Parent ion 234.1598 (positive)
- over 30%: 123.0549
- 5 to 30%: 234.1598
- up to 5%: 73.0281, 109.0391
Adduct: [M+H-H2O]+
Candidate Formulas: C13H21N3O2 (-1.1 ppm), C8H22ClN7 (+2.3 ppm)
Formula: C13H21N3O2
Fragments: 123.0549 C6H7N2O+, 109.0391 C5H5N2O+
Rdbe: 5
Groups: amide; alcohol; pyrazole
Smiles: Cc1c(C(=O)N2CCCC(C)(O)CC2)cnn1C
Instrument: Orbitrap ID-X
Collision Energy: NCE 20
